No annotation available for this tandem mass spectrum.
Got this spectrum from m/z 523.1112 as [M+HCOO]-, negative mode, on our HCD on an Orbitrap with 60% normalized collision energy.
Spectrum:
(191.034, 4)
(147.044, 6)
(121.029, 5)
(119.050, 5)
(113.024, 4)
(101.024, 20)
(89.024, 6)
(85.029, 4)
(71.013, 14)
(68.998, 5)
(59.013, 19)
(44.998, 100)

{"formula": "C19H26O12S", "smiles": "O1C=C(C(=O)OC)C2C(O)C=C(COC(=O)SC)C2C1OC1OC(CO)C(O)C(O)C1O", "name": "Paederosidic acid methyl ester", "main_genus": "Paederia"}
